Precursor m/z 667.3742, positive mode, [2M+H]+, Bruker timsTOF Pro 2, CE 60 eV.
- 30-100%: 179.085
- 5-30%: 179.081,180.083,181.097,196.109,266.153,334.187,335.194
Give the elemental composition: C21H23N3O. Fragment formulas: 266.153 C18H20NO+; 179.085 C14H11+. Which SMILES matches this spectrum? CC(C)C(=O)NCc1ccccc1-c1ccc(Cn2ccnc2)cc1.
